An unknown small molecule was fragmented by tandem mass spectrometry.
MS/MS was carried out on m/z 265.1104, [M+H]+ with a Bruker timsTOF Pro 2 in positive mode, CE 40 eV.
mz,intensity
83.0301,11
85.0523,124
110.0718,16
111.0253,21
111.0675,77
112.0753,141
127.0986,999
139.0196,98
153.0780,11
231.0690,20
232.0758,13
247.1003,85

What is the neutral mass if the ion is [M+H]+? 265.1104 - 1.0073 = 264.1031 Da.
Accurate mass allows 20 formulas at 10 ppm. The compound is C12H13FN4O2 (+3.3 ppm, 8 rings plus double bonds).
Fragment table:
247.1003 C12H12FN4O+, loss of water (H2O)
139.0196 C7H4FO2+, loss of C5H10N4
127.0986 C5H11N4+, loss of C7H3FO2
85.0523 C2H5N4+, loss of C10H9FO2
Product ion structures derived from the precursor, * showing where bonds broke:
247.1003 *c1ccc(F)cc1C(=O)Nc1nnc(C(C)C)[nH]1
139.0196 *C(=O)c1cc(F)ccc1O
127.0986 *Nc1nnc(C(C)C)[nH]1
85.0523 *Nc1nnc(*)[nH]1
Output: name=5-fluoro-2-hydroxy-N-[5-(propan-2-yl)-4H-1,2,4-triazol-3-yl]benzamide; formula=C12H13FN4O2; smiles=n1nc(NC(=O)c2cc(F)ccc2O)[nH]c1C(C)C
